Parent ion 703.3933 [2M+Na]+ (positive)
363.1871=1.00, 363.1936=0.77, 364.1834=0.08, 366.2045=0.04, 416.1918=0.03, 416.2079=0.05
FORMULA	C18H24N6O
INSTRUMENT	Bruker timsTOF Pro 2
COLLISION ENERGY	20 eV
CCS	255.4
